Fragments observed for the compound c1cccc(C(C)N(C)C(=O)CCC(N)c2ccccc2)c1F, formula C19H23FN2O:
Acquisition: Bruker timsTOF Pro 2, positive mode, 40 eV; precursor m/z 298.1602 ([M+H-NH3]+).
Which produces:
77.039 <9>(C6H5+) 91.054 <26>(C7H7+) 103.054 <60>(C8H7+) 117.070 <18>(C9H9+) 119.086 <3>(C9H11+) 123.061 <100>(C8H8F+) 127.055 <5>(C10H7+) 134.096 <3>(C9H12N+) 145.065 <6>(C10H9O+) 176.107 <10>(C11H14NO+)
CCS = 168.8
